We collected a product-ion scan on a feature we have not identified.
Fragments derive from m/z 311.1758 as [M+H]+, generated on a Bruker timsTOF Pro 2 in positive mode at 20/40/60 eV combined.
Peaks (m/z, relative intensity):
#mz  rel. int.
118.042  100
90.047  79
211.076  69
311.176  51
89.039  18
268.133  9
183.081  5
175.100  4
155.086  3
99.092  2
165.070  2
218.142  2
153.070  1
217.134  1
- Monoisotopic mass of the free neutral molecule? 310.1681
- Assign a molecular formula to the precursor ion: C19H23N2O2+
- Annotate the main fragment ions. 211.076 C14H11O2+; 118.042 C8H6O+; 90.047 C7H6+
- Which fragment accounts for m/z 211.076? C14H11O2+
- Which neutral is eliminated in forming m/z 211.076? C5H12N2
- Predicted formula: C19H22N2O2
- double_bond_equivalents: 10
- Groups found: amide; secondary amine; benzene ring
- Suggested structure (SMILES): O=C(c1ccc(COc2ccccc2)cc1)N1CCCNCC1
- What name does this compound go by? 1-[4-(phenoxymethyl)benzoyl]-1,4-diazepane
